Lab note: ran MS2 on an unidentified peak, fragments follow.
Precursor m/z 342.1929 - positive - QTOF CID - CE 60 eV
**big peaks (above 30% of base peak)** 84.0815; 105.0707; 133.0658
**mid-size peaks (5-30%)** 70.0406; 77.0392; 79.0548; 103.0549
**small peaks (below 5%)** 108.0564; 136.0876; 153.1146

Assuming [M+K]+, subtracting the adduct gives 342.1929 - 38.9632 = 303.2297 Da for the neutral.
The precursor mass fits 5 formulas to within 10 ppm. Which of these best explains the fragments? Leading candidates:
C11H26FN9 +0.7 ppm, 55%
C18H29N3O -4.4 ppm, 100%
C15H30FN3O2 -8.1 ppm, 25%
C13H29N5O3 +8.9 ppm, 24%
C16H34NO2P -9.8 ppm, 27%
Highest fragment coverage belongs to C18H29N3O, which deviates by -4.4 ppm and has RDBE 6.
How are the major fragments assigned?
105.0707 C8H9+, loss of C10H20KN3O
103.0549 C8H7+, loss of C10H22KN3O
84.0815 C5H10N+, loss of C13H19KN2O; tetrahydropyridinium (piperidine type)
79.0548 C6H7+, loss of C12H22KN3O
77.0392 C6H5+, loss of C12H24KN3O; phenyl
Give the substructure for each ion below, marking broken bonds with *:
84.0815 *NC(C)C(C)C
79.0548 *c1ccccc1*
77.0392 *c1ccccc1*
The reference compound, CC(C)C(C)Nc1ccccc1CN1CCCC(C(N)=O)C1, has the formula C18H29N3O.
